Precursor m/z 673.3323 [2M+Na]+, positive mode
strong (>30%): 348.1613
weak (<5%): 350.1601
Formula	C17H27NO3S
Fragments	348.1613 C17H27NNaO3S+
Instrument	Bruker timsTOF Pro 2
Collision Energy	40 eV
Ccs	264.1
